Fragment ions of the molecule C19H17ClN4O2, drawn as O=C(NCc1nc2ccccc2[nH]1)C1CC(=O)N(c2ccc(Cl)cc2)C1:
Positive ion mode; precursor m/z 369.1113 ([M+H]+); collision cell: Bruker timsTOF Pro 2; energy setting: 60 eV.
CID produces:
s [30-100%] at m/z 131.061 [C8H7N2+].
m [5-30%] at m/z 77.038 [C6H5+] 104.050 [C7H6N+] 140.027 [C7H7ClN+].
w [0-5%] at m/z 130.065 [C9H8N+].
